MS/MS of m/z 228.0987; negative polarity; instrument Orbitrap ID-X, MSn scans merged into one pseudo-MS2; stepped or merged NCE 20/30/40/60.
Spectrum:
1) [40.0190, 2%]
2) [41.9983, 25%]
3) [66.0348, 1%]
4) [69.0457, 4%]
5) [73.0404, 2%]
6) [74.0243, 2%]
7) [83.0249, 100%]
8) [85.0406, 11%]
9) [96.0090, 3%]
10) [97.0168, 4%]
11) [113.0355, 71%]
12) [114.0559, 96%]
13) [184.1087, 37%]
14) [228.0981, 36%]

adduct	[M-H]-
candidate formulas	C7H17F2N3OS (-0.3 ppm), C9H15N3O4 (-1.2 ppm), C10H16FN3S (+4.7 ppm)
formula	C9H15N3O4
fragments	114.0559 C5H8NO2-, 113.0355 C4H5N2O2-, 83.0249 C3H3N2O-
rdbe	4
class	Carboxylic acids and derivatives / Amino acids, peptides, and analogues
smiles	C1CCN(C(=O)CNC(=O)CN)C1C(=O)O
name	H-Gly-Gly-Pro-OH
